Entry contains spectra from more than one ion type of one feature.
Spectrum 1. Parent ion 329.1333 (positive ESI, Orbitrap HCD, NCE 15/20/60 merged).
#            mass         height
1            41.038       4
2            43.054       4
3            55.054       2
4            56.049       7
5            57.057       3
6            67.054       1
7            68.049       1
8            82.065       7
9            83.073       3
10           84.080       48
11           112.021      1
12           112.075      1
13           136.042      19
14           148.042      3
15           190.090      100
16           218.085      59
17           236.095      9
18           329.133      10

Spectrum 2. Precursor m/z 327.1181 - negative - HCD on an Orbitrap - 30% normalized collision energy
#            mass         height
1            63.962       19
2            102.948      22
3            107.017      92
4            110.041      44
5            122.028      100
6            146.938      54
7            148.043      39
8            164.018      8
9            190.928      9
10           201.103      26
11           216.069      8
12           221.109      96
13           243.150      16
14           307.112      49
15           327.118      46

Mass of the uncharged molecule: 328.1260 from 329.1333 as [M+H]+; 328.1254 from 327.1181 as [M-H]-.
formula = C15H21FN2O3S
fragments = from the [M-H]- precursor, 307.112 C15H19N2O3S-, 221.109 C12H14FN2O-, 122.028 C3H8NO2S-, 110.041 C6H5FN-, 107.017 C3H7O2S-
smiles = CCCS(=O)(=O)N1CCC(C(=O)Nc2ccccc2F)CC1
name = N-(2-fluorophenyl)-1-(propylsulfonyl)-4-piperidinecarboxamide
